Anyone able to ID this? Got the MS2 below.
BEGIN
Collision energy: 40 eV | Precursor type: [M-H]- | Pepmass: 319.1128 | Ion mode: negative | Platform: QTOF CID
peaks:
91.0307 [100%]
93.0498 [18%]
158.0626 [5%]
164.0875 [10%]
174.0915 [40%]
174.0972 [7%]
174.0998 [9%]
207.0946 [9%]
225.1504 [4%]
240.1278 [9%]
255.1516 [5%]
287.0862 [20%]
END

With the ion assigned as [M-H]-, the free molecule has mass 319.1128 + 1.0073 = 320.1201.
My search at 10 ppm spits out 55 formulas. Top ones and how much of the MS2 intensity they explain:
C13H21FN2O4S -1.7 ppm, 98%
C16H20N2O3S +1.9 ppm, 100%
C12H19F2N4O2P -4.0 ppm, 90%
C10H21N6O2PS +5.1 ppm, 98%
C9H17FN8O2S +6.7 ppm, 98%
Coverage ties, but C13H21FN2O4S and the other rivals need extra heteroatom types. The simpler C16H20N2O3S is right (+1.9 ppm; RDBE 8).
Observed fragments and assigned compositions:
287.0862 C15H15N2O2S-, loss of methanol (CH4O)
91.0307 C5H3N2-, loss of C11H16O3S
Proposed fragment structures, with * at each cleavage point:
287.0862 *c1ccc(C(C)(C)C)cc1S(=O)(=O)Nc1ccccn1
91.0307 *Nc1ccccn1
Structure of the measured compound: 5-tert-butyl-2-methoxy-N-(pyridin-2-yl)benzene-1-sulfonamide, C16H20N2O3S, C(C)(C)(C)c1ccc(OC)c(S(=O)(=O)Nc2ccccn2)c1.
